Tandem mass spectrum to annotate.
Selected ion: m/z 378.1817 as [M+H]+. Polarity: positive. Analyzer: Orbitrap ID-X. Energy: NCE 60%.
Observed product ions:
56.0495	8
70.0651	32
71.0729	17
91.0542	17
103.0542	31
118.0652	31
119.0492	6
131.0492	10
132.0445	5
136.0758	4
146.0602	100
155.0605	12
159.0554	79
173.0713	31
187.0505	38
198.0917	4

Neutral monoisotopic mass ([M+H]+): 378.1817 - 1.0073 = 377.1744 Da
37 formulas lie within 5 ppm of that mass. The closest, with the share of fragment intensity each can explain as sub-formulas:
C15H23N9OS -0.5 ppm, 91%
C22H23N3O3 +1.3 ppm, 100%
C19H24FN3O4 -1.8 ppm, 100%
C17H24ClN7O +3.5 ppm, 100%
C16H24N7O2P +4.0 ppm, 100%
Fragment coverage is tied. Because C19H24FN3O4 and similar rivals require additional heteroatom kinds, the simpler C22H23N3O3 is chosen (+1.3 ppm; RDBE 13).
Observed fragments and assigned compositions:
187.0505 C10H7N2O2+, loss of C12H17NO
173.0713 C10H9N2O+, loss of C12H15NO2
159.0554 C9H7N2O+, loss of C13H17NO2
155.0605 C10H7N2+, loss of C12H17NO3
146.0602 C9H8NO+, loss of C13H16N2O2
118.0652 C8H8N+, loss of C14H16N2O3
103.0542 C8H7+, loss of C14H17N3O3
91.0542 C7H7+, loss of C15H17N3O3
56.0495 C3H6N+, loss of C19H18N2O3
Likely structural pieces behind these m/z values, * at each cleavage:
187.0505 *C(=O)Cc1nn(*)c(=O)c2ccccc12
173.0713 *Cc1nn(C*)c(=O)c2ccccc12
Verdict: EiM08-38448, formula C22H23N3O3, SMILES CC(C)Cn1nc(CC(=O)NCC(=O)c2ccccc2)c2ccccc2c1=O.
